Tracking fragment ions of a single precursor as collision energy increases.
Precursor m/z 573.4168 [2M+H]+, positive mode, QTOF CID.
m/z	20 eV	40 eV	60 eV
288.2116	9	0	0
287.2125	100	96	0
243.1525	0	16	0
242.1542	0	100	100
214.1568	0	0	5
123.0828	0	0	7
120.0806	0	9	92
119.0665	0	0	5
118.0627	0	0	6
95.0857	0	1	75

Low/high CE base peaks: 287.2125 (C18H27N2O+) / 242.1542 (C16H20NO+).
{"fragments": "287.2125 C18H27N2O+; 242.1542 C16H20NO+; 120.0806 C8H10N+; 95.0857 C7H11+", "formula": "C18H26N2O", "smiles": "CN(C)Cc1ccc(CNC(=O)C2CCC3CC3C2)cc1", "name": "N-({4-[(dimethylamino)methyl]phenyl}methyl)bicyclo[4.1.0]heptane-3-carboxamide"}
